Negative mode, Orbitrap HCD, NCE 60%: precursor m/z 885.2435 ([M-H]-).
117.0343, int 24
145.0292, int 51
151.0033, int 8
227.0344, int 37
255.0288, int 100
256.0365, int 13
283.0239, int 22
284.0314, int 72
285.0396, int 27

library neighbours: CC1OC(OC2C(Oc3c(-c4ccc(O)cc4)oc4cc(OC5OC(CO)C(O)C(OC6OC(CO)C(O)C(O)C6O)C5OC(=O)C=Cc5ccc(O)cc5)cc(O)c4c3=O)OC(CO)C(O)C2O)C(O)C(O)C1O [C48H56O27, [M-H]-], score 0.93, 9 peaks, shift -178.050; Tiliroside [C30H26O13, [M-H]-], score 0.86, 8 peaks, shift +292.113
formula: C42H46O21
fragments: 151.0033 C7H3O4-, 145.0292 C9H5O2-, 117.0343 C8H5O-
diagnostic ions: 151.0033 = flavonoid A-ring RDA ion (1,3A-)
class: Phenylpropanoids and polyketides > Flavonoids > Flavonoid glycosides
np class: Shikimates and Phenylpropanoids > Flavonoids > Flavonols
smiles: CC1OC(OCC2OC(Oc3c(-c4ccc(O)cc4)oc4cc(OC5OC(C)C(O)C(O)C5O)cc(O)c4c3=O)C(O)C(O)C2OC(=O)C=Cc2ccc(O)cc2)C(O)C(O)C1O
